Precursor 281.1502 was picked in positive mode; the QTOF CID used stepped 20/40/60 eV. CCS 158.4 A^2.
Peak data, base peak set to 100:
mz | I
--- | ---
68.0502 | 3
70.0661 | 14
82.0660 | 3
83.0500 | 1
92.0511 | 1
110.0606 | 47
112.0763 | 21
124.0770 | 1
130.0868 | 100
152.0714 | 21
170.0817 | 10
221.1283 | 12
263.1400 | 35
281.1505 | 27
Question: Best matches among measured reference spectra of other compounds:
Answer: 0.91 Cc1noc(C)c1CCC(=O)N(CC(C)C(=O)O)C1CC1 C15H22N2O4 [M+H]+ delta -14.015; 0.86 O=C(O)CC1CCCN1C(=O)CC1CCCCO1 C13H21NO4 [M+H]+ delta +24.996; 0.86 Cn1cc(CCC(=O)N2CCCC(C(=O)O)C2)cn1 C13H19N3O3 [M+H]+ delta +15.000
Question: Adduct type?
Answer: [M+H]+
Question: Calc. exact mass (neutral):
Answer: 280.1423
Question: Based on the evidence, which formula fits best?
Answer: C14H20N2O4
Question: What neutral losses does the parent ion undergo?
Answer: H2O (water) to 263.1400
Question: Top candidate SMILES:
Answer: Cc1noc(C)c1CCC(=O)N(CCC(=O)O)C1CC1
